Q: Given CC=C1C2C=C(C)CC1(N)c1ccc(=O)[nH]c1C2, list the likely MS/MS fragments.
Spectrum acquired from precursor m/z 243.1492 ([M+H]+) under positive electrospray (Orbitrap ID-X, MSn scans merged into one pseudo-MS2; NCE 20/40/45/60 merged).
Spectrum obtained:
79.0542,4 = C6H7+; 106.0652,5 = C7H8N+; 134.0601,4 = C8H8NO+; 154.0651,8 = C11H8N+; 167.0730,5 = C12H9N+; 168.0808,7 = C12H10N+; 169.0648,4 = C12H9O+; 169.0887,5 = C12H11N+; 170.0966,4 = C12H12N+; 178.0652,7; 182.0602,6 = C12H8NO+; 184.0758,10 = C12H10NO+; 196.0758,19 = C13H10NO+; 197.0836,18 = C13H11NO+; 198.0916,7 = C13H12NO+; 208.1125,4 = C15H14N+; 210.0915,9 = C14H12NO+; 211.0994,12 = C14H13NO+; 226.1231,100 = C15H16NO+; 243.1498,16 = C15H19N2O+.
